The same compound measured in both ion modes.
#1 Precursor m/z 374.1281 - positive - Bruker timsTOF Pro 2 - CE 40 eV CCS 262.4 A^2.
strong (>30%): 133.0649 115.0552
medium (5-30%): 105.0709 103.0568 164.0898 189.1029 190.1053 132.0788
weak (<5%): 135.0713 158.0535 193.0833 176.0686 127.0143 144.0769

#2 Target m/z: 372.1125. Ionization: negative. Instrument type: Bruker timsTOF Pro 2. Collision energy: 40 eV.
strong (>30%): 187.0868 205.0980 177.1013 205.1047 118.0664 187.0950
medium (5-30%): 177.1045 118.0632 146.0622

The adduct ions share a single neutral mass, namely 373.1208 from 374.1281 as [M+H]+, 373.1198 from 372.1125 as [M-H]-.
FORMULA	C19H20ClN3O3
FRAGMENTS	from the [M-H]- precursor, 205.0980 C11H13N2O2-, 187.0950 C7H13N3O3-, 187.0868 C11H11N2O-, 118.0664 C8H8N-, 118.0632 C3H8N3O2-
SMILES	O=C(CNC(=O)NCc1ccc(Cl)cc1)NC1c2ccccc2CC1O
NAME	2-({[(4-chlorophenyl)methyl]carbamoyl}amino)-N-(2-hydroxy-2,3-dihydro-1H-inden-1-yl)acetamide
